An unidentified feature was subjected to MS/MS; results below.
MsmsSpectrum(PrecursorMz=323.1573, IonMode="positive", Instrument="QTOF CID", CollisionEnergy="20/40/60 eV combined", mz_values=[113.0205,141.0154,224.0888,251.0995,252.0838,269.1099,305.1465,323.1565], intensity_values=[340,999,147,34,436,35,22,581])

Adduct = [M+H]+
Formula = C17H20F2N2O2
Smiles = O=C(NCC1CC1)C1CCCN(C(=O)c2cc(F)cc(F)c2)C1
Name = N-(cyclopropylmethyl)-1-(3,5-difluorobenzoyl)piperidine-3-carboxamide
